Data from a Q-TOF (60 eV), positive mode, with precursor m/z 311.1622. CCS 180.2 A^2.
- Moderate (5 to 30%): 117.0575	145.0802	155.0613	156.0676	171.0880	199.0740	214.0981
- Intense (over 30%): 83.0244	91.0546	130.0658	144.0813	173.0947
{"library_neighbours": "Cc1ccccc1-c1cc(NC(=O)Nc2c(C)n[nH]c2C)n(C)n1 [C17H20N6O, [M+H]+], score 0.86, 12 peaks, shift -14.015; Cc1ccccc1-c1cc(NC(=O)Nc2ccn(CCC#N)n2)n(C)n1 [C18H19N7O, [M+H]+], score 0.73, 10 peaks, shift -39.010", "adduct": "[M+H]+", "neutral_mass": "310.1542", "formula": "C16H18N6O", "fragments": "214.0981 C12H12N3O+; 199.0740 C9H7N6+; 156.0676 C10H8N2+; 155.0613 C10H7N2+; 91.0546 C7H7+", "name": "1-(1-methyl-1H-pyrazol-4-yl)-3-[1-methyl-3-(2-methylphenyl)-1H-pyrazol-5-yl]urea", "smiles": "Cc1ccccc1-c1cc(NC(=O)Nc2cnn(C)c2)n(C)n1"}
